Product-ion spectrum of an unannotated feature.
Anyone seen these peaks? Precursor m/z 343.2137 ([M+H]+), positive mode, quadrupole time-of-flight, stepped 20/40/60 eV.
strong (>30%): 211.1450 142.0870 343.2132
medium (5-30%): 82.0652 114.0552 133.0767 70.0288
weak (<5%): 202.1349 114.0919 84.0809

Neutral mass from [M+H]+: 343.2137 - 1.0073 = 342.2064 Da.
Accurate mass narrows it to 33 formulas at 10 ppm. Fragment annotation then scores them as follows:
C16H27FN4O3 -0.9 ppm, 100%
C17H31N2O3P -2.4 ppm, 100%
C19H26N4O2 +2.5 ppm, 100%
C9H24F2N10O2 +3.6 ppm, 100%
Candidate C19H26N4O2 preferred (+2.5 ppm, RDBE 9); candidates such as C16H27FN4O3 achieve the same coverage only with more heteroatom kinds.
Identify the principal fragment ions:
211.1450 C11H19N2O2+, loss of C8H8N2
202.1349 C12H16N3+, loss of C7H11NO2
142.0870 C7H12NO2+, loss of C12H15N3
133.0767 C8H9N2+, loss of C11H18N2O2
114.0552 C5H8NO2+, loss of C14H19N3
82.0652 C5H8N+, loss of C14H19N3O2
70.0288 C3H4NO+, loss of C16H23N3O
Assigned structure Cn1c(C2CCCN2CCC(=O)N2CCOCC2)nc2ccccc21; molecular formula C19H26N4O2.
